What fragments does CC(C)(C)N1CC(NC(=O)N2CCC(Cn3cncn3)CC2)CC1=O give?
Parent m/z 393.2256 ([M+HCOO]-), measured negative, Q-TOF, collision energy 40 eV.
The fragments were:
68.0256  6 = C2H2N3- | 138.1032  55 = C7H12N3- | 181.0976  5 = C9H13N2O2- | 347.2220  100 = C17H27N6O2-
Ion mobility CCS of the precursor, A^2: 198.9
